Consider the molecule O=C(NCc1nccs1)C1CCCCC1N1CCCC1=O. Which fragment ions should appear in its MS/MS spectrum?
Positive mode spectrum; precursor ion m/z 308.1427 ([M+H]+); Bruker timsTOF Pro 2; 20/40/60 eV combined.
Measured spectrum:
|mz|height [%]|
|:---|:---|
|79.0550|8|
|81.0705|20|
|86.0605|5|
|109.0656|43|
|194.1191|100|
|308.1433|4|
CCS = 165.0
